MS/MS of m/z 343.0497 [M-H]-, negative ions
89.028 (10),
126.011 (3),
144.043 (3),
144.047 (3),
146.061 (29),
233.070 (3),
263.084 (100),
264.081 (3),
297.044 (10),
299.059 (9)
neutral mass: 344.0564
formula: C17H13ClN2O4
rdbe: 12
smiles: O=C1CCc2cc(C(=O)Nc3cc(Cl)cc(C(=O)O)c3)ccc2N1
instrument: Bruker timsTOF Pro 2
collision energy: 40 eV
ccs: 183.9
